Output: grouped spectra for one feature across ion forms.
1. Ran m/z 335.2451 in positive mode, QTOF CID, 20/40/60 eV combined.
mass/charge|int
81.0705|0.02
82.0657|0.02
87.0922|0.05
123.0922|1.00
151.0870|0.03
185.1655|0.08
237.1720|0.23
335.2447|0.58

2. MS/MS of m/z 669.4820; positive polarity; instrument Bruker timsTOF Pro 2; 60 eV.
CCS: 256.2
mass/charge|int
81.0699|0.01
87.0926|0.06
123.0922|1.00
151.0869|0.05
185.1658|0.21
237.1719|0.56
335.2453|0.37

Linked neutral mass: 334.2378 from 335.2451 as [M+H]+, 334.2374 from 669.4820 as [2M+H]+
1. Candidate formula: C18H30N4O2
2. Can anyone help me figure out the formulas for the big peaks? from the [M+H]+ precursor, 237.1720 C12H21N4O+, 185.1655 C10H21N2O+, 123.0922 C7H11N2+, 87.0922 C4H11N2+
3. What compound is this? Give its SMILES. Cc1n[nH]c(C)c1C(C)C(=O)N1CCN(C(=O)CCC(C)C)CC1
